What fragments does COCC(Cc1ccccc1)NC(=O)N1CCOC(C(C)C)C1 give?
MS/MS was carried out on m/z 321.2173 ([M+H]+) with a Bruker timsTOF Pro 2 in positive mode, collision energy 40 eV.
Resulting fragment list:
Big peaks (over 30%): 70.030 [C3H4NO+] 74.061 [C3H8NO+] 87.081 [C5H11O+] 88.040 [C3H6NO2+] 117.071 [C9H9+] 130.123 [C7H16NO+] 156.103 [C8H14NO2+] 289.192 [C17H25N2O2+]. Mid-size peaks (5 to 30%): 69.071 [C5H9+] 72.045 [C3H6NO+] 88.077 [C4H10NO+] 91.055 [C7H7+] 100.040 [C4H6NO2+] 114.056 [C5H8NO2+] 115.055 [C9H7+] 128.108 [C7H14NO+].
Ion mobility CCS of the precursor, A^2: 176.3
